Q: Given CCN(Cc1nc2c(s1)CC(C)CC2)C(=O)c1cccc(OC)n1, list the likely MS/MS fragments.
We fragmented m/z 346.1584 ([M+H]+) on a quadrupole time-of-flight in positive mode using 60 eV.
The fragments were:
79.0550 / 15
81.0707 / 18
91.0550 / 49
97.0112 / 27
108.0450 / 14 [C6H6NO+]
108.0815 / 23
112.0222 / 30 [C5H6NS+]
120.0814 / 15
125.0370 / 39
126.0450 / 13
132.0813 / 15
137.0301 / 26 [C7H7NS+]
138.0374 / 20 [C7H8NS+]
150.0378 / 18 [C8H8NS+]
151.0454 / 70 [C8H9NS+]
166.0690 / 100 [C9H12NS+]
Collision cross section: 182.9
